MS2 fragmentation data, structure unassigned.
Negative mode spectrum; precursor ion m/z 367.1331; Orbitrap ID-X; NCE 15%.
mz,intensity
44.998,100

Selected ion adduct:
[M+HCOO]-
State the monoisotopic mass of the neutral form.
322.1354
Looking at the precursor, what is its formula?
C15H17F2N6O3-
Neutral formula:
C14H16F2N6O
Sum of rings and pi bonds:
9
Groups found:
amide; pyrazole
Give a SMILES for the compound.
CN(C(=O)c1cn(C)nc1C(F)F)C1CN(c2cnccn2)C1
